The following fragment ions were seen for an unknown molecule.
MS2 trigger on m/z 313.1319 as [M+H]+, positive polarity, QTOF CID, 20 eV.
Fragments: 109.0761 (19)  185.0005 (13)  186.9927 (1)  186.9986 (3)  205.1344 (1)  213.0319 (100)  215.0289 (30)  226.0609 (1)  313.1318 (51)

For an [M+H]+ ion, the uncharged species has mass 313.1319 - 1.0073 = 312.1246 Da.
Accurate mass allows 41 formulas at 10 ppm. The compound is C15H21ClN2O3 (+1.8 ppm, 6 rings plus double bonds).
Subformula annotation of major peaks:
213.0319 C10H10ClO3+, loss of C5H12N2
185.0005 C8H6ClO3+, loss of C7H16N2
109.0761 C6H9N2+, loss of C9H13ClO3
Note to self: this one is CCOc1c(Cl)cc(C(=O)N2CCC(CN)C2)cc1OC, C15H21ClN2O3.
